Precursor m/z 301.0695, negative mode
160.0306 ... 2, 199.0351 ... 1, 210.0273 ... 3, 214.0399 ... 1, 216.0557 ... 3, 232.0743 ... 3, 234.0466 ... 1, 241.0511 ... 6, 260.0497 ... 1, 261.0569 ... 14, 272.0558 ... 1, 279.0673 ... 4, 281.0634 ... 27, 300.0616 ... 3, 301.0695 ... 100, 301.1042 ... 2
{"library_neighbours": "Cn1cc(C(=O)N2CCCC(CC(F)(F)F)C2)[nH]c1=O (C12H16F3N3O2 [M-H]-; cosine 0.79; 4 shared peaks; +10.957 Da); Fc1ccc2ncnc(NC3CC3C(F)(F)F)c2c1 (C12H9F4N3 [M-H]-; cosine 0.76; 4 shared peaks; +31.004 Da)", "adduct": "[M-H]-", "candidate_formulas": "C20H14OS (+0.8 ppm), C11H18Cl2F2N2O (+1.2 ppm), C7H13F3N6O2S (-1.7 ppm), C10H18ClF2N2O2P (+1.7 ppm), C15H9F3N4 (-3.8 ppm); 31 CHNOPSFCl formulas within 5 ppm", "formula": "C15H9F3N4", "smiles": "FC(F)(F)c1nc2ccc(-c3nc4ccccc4[nH]3)cc2[nH]1", "instrument": "Orbitrap ID-X", "collision_energy": "NCE 60%"}
